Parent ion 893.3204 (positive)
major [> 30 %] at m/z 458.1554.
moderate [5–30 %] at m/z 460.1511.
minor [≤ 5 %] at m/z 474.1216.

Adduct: [2M+Na]+
Neutral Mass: 435.1650
Formula: C21H29N3O3S2
Instrument: Bruker timsTOF Pro 2
Collision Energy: 40 eV
Ccs: 285.6
